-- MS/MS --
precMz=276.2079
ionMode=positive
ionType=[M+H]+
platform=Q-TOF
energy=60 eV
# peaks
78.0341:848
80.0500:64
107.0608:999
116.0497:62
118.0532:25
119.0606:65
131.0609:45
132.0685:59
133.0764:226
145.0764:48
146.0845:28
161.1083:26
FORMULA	C16H25N3O
SMILES	OC1CCCCC1NC1CCN(c2ccccn2)CC1
NAME	2-{[1-(pyridin-2-yl)piperidin-4-yl]amino}cyclohexan-1-ol
